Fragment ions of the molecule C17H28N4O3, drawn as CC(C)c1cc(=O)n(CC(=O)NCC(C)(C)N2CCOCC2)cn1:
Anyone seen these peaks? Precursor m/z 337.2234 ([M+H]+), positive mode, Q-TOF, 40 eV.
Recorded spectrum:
m/e	Relative intensity
179.082	100
151.087	56
250.156	10
88.077	7
139.087	5
123.093	4
Collision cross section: 177.4
